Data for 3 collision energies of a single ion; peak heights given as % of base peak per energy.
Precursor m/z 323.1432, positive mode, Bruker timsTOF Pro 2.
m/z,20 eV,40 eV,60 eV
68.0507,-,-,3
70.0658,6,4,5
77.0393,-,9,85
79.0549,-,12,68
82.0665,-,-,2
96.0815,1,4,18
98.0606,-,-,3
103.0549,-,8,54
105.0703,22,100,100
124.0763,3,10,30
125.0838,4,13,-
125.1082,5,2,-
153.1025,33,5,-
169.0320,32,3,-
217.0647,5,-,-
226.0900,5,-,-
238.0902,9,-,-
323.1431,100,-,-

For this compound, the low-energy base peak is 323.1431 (C16H23N2O3S+) and the high-energy base peak is 105.0703 (C8H9+).
ADDUCT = [M+H]+
FRAGMENTS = 169.0320 C8H9O2S+; 153.1025 C8H13N2O+; 125.0838 C7H11NO+; 124.0763 C7H10NO+; 105.0703 C8H9+; 103.0549 C8H7+; 96.0815 C6H10N+; 79.0549 C6H7+
FORMULA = C16H22N2O3S
NAME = N,3,4-trimethyl-N-[2-oxo-1-(prop-2-en-1-yl)pyrrolidin-3-yl]benzene-1-sulfonamide
SMILES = C1(=O)C(N(C)S(=O)(=O)c2ccc(C)c(C)c2)CCN1CC=C
